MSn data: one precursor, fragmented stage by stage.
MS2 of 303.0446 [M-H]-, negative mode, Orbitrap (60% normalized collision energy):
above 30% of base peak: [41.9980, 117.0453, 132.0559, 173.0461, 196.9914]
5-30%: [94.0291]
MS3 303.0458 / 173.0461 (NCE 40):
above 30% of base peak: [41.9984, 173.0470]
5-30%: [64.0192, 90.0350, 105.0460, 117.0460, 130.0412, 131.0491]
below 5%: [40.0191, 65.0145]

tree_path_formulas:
C14H9ClFN4O-, minus C6H4ClF gives C8H5N4O-
{"formula": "C14H10ClFN4O", "name": "2-chloro-5-fluoro-N-{7-methyl-[1,2,4]triazolo[4,3-a]pyridin-3-yl}benzamide", "smiles": "c1cc(Cl)c(C(=O)Nc2nnc3cc(C)ccn23)cc1F"}
